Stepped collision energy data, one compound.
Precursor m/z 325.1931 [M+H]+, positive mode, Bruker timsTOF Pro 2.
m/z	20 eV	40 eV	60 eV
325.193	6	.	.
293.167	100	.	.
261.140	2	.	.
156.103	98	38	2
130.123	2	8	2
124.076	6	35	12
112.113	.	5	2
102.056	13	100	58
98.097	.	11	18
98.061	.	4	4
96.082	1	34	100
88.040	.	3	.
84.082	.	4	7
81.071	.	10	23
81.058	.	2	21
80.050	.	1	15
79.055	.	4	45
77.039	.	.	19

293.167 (C16H22FN2O2+) rules the low-energy spectrum, and 96.082 (C6H10N+) rules the high-energy one.
1. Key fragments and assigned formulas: 293.167 C16H22FN2O2+, 156.103 C8H14NO2+, 102.056 C4H8NO2+, 98.097 C6H12N+, 96.082 C6H10N+, 81.071 C6H9+, 81.058 C5H7N+
2. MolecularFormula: C17H25FN2O3
3. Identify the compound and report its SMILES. COCC1CCCN(C(=O)NCC(OC)c2ccc(F)cc2)C1
4. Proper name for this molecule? N-[2-(4-fluorophenyl)-2-methoxyethyl]-3-(methoxymethyl)piperidine-1-carboxamide
